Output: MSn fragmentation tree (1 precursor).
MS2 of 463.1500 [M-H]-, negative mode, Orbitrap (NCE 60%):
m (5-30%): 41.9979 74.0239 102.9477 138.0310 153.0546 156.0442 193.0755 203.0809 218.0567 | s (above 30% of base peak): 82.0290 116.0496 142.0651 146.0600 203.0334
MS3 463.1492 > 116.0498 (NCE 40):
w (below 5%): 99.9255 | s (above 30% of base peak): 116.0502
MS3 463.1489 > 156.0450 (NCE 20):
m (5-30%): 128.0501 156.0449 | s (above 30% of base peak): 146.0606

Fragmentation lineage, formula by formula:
C25H23N2O7- -(C17H17NO7)-> C8H6N-
formula	C25H24N2O7
class	Organic acids and derivatives / Carboxylic acids and derivatives
smiles	C(=O)(O)C(Cc1c[nH]c2ccccc12)NC(=O)Cc1c(C)c2c(OC)cc(OC)cc2oc1=O
name	EiM07-20344
